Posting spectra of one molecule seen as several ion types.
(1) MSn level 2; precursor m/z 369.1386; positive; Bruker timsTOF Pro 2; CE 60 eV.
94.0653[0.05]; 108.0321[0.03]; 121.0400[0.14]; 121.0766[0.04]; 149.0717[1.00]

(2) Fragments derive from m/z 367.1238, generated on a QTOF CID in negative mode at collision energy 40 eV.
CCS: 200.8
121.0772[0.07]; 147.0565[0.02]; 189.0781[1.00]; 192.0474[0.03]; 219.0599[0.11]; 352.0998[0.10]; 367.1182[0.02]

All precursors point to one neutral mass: 368.1313 from 369.1386 as [M+H]+, 368.1311 from 367.1238 as [M-H]-.
Formula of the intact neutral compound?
C19H20N4O2S
Note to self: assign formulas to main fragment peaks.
from the [M-H]- precursor, 352.0998 C18H16N4O2S-; 219.0599 C11H11N2OS-; 192.0474 C10H10NOS-; 121.0772 C7H9N2-
Which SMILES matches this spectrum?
n12ncc(C(=O)Nc3nc(-c4ccc(OC)cc4)c(C)s3)c1CCCC2
